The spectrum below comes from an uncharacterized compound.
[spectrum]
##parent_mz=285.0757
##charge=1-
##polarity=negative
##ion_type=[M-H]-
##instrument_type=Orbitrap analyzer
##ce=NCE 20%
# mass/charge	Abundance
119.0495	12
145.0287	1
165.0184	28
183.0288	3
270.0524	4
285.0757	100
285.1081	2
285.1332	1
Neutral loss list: CH3 (a methyl radical) to 270.0524. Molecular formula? C16H14O5. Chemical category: Phenylpropanoids and polyketides > Linear 1,3-diarylpropanoids. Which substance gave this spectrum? Helichrysetin. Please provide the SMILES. COc1cc(O)cc(O)c1C(=O)C=Cc1ccc(O)cc1. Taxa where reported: Alpinia roxburghii, Alpinia blepharocalyx, Alpinia katsumadae and others.
